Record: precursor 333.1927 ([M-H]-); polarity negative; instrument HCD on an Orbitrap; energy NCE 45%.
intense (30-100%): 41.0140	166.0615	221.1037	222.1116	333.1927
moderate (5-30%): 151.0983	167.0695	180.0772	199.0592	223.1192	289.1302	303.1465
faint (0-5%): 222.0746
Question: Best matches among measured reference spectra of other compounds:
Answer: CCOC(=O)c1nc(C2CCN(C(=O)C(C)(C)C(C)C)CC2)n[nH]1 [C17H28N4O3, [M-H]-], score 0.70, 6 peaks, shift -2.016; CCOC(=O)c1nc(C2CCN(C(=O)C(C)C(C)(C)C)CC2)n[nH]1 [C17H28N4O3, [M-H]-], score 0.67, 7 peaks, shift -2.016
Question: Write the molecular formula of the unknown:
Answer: C17H26N4O3
Question: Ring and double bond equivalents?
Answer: 7
Question: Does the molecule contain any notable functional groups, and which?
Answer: ester, amide, piperidine
Question: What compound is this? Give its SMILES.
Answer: C=CC(C)(CC)C(=O)N1CCC(c2nc(C(=O)OCC)n[nH]2)CC1
